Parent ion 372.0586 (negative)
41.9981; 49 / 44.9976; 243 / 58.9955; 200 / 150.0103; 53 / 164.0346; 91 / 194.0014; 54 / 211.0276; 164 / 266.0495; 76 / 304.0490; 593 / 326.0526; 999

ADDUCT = [M+HCOO]-
NEUTRAL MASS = 327.0599
CANDIDATE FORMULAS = C10H14FNO10 (+0.7 ppm), C12H11F2N5O2S (+0.7 ppm), C14H17NO4S2 (+1.5 ppm), C9H18ClN5O2S2 (+4.1 ppm), C15H10FN5OS (+4.2 ppm); 43 CHNOPSFCl formulas within 5 ppm
FORMULA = C14H17NO4S2
FRAGMENTS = 326.0526 C14H16NO4S2-; 58.9955 C2H3S-; 44.9976 CHO2-
DIAGNOSTIC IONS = 41.9981 = cyanate
GROUPS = amide, alcohol, thioether, benzene ring
SMILES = O=C(NCC1(O)CSCCSC1)c1ccc2c(c1)OCO2
INSTRUMENT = Orbitrap ID-X
COLLISION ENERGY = stepped or merged NCE 15/20/60
